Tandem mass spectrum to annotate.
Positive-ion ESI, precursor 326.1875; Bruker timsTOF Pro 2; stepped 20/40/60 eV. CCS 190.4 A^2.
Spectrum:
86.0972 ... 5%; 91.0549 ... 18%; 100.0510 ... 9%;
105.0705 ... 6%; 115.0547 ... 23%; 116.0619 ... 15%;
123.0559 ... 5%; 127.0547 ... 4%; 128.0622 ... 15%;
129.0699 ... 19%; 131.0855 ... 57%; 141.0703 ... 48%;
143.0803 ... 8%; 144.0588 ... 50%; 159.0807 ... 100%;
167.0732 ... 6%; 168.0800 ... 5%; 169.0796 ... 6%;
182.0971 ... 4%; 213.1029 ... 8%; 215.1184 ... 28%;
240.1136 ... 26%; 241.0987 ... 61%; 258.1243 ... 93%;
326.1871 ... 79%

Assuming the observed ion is [M+H]+, M is 326.1875 - 1.0073 = 325.1802 Da.
Taking C19H23N3O2 from the 26 candidates at 10 ppm (+3.7 ppm error, RDBE 10).
Product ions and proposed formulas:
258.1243 C14H16N3O2+, loss of C5H8
241.0987 C14H13N2O2+, loss of C5H11N
240.1136 C14H14N3O+, loss of C5H10O
215.1184 C13H15N2O+, loss of C6H9NO
131.0855 C10H11+, loss of C9H13N3O2
129.0699 C10H9+, loss of C9H15N3O2
116.0619 C9H8+, loss of C10H16N3O2
115.0547 C9H7+, loss of C10H17N3O2
91.0549 C7H7+, loss of C12H17N3O2; benzyl/tropylium
Fragment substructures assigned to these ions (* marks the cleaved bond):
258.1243 *NC(=O)Cc1noc(C2CC2c2ccccc2C)n1
241.0987 *C(=O)Cc1noc(C2CC2c2ccccc2C)n1
215.1184 *Cc1noc(C2CC2c2ccccc2C)n1
131.0855 *C1CC1c1ccccc1C
Confirmed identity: N-cyclopentyl-2-{5-[2-(2-methylphenyl)cyclopropyl]-1,2,4-oxadiazol-3-yl}acetamide, C19H23N3O2, Cc1ccccc1C1CC1c1nc(CC(=O)NC2CCCC2)no1
